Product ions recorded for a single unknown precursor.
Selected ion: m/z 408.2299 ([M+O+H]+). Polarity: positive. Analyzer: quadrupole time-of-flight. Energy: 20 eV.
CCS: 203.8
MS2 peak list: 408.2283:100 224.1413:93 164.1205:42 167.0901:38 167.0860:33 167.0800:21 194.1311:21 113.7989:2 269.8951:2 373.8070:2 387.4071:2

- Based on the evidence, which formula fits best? C24H29N3O2
- Compound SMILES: OC(COC(c1ccccc1)c1ccccc1)CN1CCC(c2ccn[nH]2)CC1
- What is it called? 1-(diphenylmethoxy)-3-[4-(1H-pyrazol-5-yl)piperidin-1-yl]propan-2-ol
